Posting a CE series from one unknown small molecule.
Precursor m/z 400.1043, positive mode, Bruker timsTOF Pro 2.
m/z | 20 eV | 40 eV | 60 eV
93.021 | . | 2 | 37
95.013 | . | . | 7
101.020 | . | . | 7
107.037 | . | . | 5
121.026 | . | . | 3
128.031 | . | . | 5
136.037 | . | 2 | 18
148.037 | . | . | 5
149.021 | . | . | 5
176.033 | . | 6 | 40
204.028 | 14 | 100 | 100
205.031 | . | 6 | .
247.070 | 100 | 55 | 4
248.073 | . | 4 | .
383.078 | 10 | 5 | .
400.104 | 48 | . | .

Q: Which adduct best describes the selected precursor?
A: [M+H]+
Q: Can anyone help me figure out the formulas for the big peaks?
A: 204.028 C8H5F3NO2+; 176.033 C7H5F3NO+
Q: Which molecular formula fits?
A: C18H17ClF3N3O2
Q: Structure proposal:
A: O=C(c1ccc(OCC(F)(F)F)nc1)N1CCNCC1c1cccc(Cl)c1
